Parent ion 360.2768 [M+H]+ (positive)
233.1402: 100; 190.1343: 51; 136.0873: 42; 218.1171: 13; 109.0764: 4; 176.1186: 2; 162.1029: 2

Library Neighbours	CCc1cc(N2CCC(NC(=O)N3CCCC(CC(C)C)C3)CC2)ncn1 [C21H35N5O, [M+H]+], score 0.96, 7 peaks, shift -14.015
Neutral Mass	359.2685
Candidate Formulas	C18H38N3O2P (-1.8 ppm), C20H33N5O (+2.8 ppm), C20H41NS2 (+4.1 ppm), C19H37NO5 (+6.5 ppm), C17H37N5OS (-6.6 ppm); 8 CHNOPSFCl formulas within 10 ppm
Formula	C20H33N5O
Precursor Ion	C20H34N5O+
Groups	urea, piperidine, pyrimidine
Smiles	CCCC1CCCCN1C(=O)NC1CCN(c2cc(CC)ncn2)CC1
Instrument	Bruker timsTOF Pro 2
Collision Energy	60 eV
Ccs	198.7
